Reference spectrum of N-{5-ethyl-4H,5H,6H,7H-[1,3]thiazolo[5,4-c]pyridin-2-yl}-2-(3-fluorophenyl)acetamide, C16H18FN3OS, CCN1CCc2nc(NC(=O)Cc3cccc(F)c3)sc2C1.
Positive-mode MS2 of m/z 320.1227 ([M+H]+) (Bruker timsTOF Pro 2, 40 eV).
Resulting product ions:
(100.022 34);
(109.045 192) (C7H6F+);
(127.033 1000) (C5H7N2S+)
CCS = 182.3
